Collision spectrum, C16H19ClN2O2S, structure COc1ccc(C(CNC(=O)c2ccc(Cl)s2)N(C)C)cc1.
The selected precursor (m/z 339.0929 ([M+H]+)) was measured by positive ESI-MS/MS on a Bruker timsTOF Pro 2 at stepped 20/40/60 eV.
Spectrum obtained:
strong (>30%): 144.9515 294.0356
medium (5-30%): 116.9567 135.0449
weak (<5%): 72.9849 176.0714 185.9781 251.0296
CCS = 180.1
